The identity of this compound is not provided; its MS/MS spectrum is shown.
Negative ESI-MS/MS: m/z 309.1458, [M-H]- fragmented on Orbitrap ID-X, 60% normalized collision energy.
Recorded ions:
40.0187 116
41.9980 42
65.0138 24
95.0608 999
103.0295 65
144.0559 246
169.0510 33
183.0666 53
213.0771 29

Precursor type [M-H]-; M(neutral) = 309.1458 + 1.0073 = 310.1531 Da.
Within 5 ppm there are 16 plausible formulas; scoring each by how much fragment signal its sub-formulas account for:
C15H22N2O5 +0.7 ppm, 78%
C12H23FN2O6 -3.0 ppm, 79%
C16H18N6O -3.7 ppm, 100%
C9H23N6O4P +4.0 ppm, 79%
C12H23FN2O6 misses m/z 144.0559; C16H18N6O gets it as C8H6N3-.
Top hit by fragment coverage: C16H18N6O [-3.7 ppm, RDBE 11]
Assigned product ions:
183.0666 C10H7N4-, loss of C6H10N2O
169.0510 C9H5N4-, loss of C7H12N2O
144.0559 C8H6N3-, loss of C8H11N3O
103.0295 C6H3N2-, loss of C10H14N4O
95.0608 C5H7N2-, loss of C11H10N4O
41.9980 CNO-, loss of C15H17N5; cyanate
40.0187 C2H2N-, loss of C14H15N5O
Candidate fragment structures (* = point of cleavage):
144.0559 *c1cc(-c2ccccn2)n[nH]1
95.0608 *n1nc(C)cc1C
The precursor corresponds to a C16H18N6O species with structure Cc1cc(C)n(CCNC(=O)c2cc(-c3ccccn3)n[nH]2)n1.
